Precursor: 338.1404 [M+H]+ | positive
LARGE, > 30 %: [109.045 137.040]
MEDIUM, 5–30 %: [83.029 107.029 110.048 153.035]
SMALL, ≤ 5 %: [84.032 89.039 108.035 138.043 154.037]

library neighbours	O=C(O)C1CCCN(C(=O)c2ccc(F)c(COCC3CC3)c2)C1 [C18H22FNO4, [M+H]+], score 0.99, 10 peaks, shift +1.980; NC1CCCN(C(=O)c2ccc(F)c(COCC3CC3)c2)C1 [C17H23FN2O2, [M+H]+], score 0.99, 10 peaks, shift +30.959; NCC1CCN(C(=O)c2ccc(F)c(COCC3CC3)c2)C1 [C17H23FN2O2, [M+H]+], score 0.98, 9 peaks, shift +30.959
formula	C17H20FNO5
precursor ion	C17H21FNO5+
fragments	153.035 C8H6FO2+, 137.040 C8H6FO+, 109.045 C7H6F+, 107.029 C7H4F+
smiles	O=C(O)C1COCCN1C(=O)c1ccc(F)c(COCC2CC2)c1
instrument	Bruker timsTOF Pro 2
collision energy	60 eV
ccs	180.2
